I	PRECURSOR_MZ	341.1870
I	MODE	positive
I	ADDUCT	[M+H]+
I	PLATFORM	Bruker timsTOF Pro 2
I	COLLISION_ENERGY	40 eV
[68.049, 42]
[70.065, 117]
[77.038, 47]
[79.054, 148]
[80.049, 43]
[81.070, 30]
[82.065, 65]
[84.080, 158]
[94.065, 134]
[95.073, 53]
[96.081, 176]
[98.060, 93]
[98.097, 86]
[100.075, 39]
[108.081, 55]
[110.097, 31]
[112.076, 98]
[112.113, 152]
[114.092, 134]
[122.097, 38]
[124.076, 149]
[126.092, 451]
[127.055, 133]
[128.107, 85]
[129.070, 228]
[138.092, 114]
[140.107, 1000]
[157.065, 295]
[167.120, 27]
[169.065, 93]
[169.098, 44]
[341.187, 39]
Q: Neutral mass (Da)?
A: 340.1787
Q: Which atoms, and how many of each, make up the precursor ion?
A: C20H25N2O3+
Q: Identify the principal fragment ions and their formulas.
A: 157.065 C11H9O+; 140.107 C8H14NO+; 129.070 C10H9+; 126.092 C7H12NO+; 96.081 C6H10N+
Q: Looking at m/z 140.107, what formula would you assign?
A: C8H14NO+
Q: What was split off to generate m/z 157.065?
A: C9H16N2O2
Q: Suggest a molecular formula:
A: C20H24N2O3
Q: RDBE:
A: 10
Q: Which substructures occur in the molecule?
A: amide, tertiary amine, benzene ring, morpholine
Q: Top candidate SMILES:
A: O=C(COc1ccc2ccccc2c1)NCC1CN(C2CC2)CCO1
